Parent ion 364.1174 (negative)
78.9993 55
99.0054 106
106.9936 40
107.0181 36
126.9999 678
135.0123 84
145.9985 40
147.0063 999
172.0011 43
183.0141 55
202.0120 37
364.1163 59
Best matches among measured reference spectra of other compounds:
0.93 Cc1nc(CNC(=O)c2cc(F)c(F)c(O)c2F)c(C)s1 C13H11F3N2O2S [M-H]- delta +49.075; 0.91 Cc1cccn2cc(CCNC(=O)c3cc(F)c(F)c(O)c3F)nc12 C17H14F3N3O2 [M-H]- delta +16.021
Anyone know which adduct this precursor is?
[M-H]-
Candidate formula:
C19H18F3NO3
Putative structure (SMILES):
C(NC(=O)c1cc(F)c(F)c(O)c1F)C1(O)C2C3CC4C5C3CC2C5C41
So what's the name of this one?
2,4,5-trifluoro-3-hydroxy-N-({8-hydroxypentacyclo[5.4.0.0^{2,6}.0^{3,10}.0^{5,9}]undecan-8-yl}methyl)benzamide
Instrument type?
Bruker timsTOF Pro 2
Energy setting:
60 eV
CCS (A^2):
185.5
